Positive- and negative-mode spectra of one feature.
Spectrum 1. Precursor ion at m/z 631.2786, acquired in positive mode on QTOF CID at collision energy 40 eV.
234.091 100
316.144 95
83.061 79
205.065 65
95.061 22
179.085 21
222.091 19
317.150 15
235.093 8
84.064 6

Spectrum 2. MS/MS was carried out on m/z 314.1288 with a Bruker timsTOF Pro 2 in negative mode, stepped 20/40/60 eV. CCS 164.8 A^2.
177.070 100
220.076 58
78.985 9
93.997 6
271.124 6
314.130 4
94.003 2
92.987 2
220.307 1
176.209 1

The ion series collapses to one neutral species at 315.1357 from 631.2786 as [2M+H]+, 315.1361 from 314.1288 as [M-H]-.
Question: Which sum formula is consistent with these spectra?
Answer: C12H21N5O3S
Question: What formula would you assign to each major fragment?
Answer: from the [M-H]- precursor, 220.076 C7H14N3O3S-, 177.070 C6H13N2O2S-, 93.997 CH4NO2S-, 78.985 CH3O2S-
Question: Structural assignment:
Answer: Cc1[nH]ncc1CNC(=O)N1CCCN(S(C)(=O)=O)CC1
Question: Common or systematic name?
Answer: 4-methanesulfonyl-N-[(3-methyl-1H-pyrazol-4-yl)methyl]-1,4-diazepane-1-carboxamide
